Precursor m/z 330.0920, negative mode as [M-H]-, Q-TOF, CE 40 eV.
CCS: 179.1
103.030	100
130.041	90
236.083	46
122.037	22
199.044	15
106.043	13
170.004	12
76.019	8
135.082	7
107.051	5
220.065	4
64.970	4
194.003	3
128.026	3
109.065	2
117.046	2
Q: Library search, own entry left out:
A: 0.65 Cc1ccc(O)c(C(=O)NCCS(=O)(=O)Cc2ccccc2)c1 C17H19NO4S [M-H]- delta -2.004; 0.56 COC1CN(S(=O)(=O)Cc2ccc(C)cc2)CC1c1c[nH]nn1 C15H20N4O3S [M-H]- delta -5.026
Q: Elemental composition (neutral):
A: C16H17N3O3S
Q: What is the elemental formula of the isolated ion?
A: C16H16N3O3S-
Q: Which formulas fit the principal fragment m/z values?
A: 199.044 C9H11O3S-; 135.082 C9H11O-; 130.041 C7H4N3-; 103.030 C6H3N2-; 76.019 C5H2N-
Q: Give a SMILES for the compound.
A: CCOc1ccc(S(=O)(=O)NCc2cncc(C#N)c2)cc1C
